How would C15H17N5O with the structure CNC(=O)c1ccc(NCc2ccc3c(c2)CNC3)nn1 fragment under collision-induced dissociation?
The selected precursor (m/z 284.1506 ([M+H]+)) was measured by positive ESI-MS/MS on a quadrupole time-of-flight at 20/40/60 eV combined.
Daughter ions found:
Intense (> 30 %): [132.081 [C9H10N+], 117.058 [C8H7N+], 284.151 [C15H18N5O+], 253.109 [C14H13N4O+], 130.065 [C9H8N+]]
Moderate (5–30 %): [115.056 [C9H7+], 266.141 [C15H16N5+], 124.051 [C5H6N3O+], 105.071 [C8H9+], 196.088 [C12H10N3+]]
Faint (≤ 5 %): [91.055 [C7H7+], 90.047 [C7H6+], 116.055, 77.039 [C6H5+], 103.054 [C8H7+], 79.055, 143.085]
Ion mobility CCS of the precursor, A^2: 162.2
